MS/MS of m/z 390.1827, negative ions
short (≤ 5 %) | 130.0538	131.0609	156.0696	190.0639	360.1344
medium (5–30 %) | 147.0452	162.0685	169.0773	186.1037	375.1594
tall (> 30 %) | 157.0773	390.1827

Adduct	[M-H]-
Neutral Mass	391.1896
Formula	C23H25N3O3
Precursor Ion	C23H24N3O3-
Fragments	375.1594 C22H21N3O3-, 360.1344 C21H18N3O3-, 186.1037 C11H12N3-, 169.0773 C11H9N2-, 157.0773 C10H9N2-, 156.0696 C10H8N2-, 147.0452 C9H7O2-, 131.0609 C8H7N2-
Smiles	CC=Cc1cc(C(=O)N2CCCC2c2nc3ccccc3[nH]2)cc(OC)c1OC
Instrument	Bruker timsTOF Pro 2
Collision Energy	20/40/60 eV combined
Ccs	200.5
